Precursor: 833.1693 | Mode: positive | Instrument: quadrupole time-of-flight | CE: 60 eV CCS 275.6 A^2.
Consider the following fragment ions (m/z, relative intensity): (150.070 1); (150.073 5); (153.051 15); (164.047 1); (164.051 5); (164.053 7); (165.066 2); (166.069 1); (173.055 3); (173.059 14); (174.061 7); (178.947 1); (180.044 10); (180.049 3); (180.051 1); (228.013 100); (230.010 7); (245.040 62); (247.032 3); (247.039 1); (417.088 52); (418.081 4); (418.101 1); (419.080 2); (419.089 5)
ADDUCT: [2M+H]+
FORMULA: C18H16F4N2O3S
GROUPS: lactam; sulfonamide; benzene ring; trifluoromethyl; aryl fluoride
SMILES: O=C1CCc2cc(S(=O)(=O)NC(C)c3ccccc3C(F)(F)F)c(F)cc2N1
